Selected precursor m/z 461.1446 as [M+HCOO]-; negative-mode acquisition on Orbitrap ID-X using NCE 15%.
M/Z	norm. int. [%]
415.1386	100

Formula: C21H19F3N4O2
Fragments: 415.1386 C21H18F3N4O2-
Rdbe: 13
Smiles: C1CCCCC1(NC(=O)c1ccc(C(F)(F)F)cc1)c1nc(-c2ccncc2)no1
